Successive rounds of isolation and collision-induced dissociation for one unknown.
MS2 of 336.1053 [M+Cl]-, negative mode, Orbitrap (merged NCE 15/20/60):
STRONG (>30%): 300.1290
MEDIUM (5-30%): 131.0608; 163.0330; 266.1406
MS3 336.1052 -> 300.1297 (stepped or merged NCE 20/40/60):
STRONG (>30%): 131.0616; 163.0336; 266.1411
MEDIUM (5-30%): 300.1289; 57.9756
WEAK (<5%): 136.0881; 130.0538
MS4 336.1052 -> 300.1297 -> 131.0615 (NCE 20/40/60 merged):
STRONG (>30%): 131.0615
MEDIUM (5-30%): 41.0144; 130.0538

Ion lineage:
C15H19ClN5S- -(ClH)-> C15H18N5S-
Q: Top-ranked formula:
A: C15H19N5S
Q: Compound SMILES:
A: N(C(=S)Nc1ccc(C)cc1)N(C)c1nc(C)cnc1C
